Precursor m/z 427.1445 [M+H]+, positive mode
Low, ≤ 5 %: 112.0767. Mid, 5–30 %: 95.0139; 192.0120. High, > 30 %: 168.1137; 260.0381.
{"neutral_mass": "426.1362", "candidate_formulas": "C21H22N4O4S (+2.5 ppm), C18H26ClF3N2O2S (+3.9 ppm), C22H15FN8O (+4.5 ppm), C14H25F3O11 (+5.5 ppm), C14H25ClFN6O4P (+5.8 ppm); 226 CHNOPSFCl formulas within 10 ppm", "formula": "C21H22N4O4S", "fragments": "260.0381 C13H10NO3S+, 192.0120 C9H6NO2S+, 168.1137 C8H14N3O+, 112.0767 C6H10NO+, 95.0139 C5H3O2+", "groups": "amide, piperidine, furan, thiophene", "smiles": "Cc1noc(C2CCN(C(=O)c3c(NC(=O)c4ccco4)sc4c3CCC4)CC2)n1", "instrument": "Bruker timsTOF Pro 2", "collision_energy": "40 eV", "ccs": "205.2"}
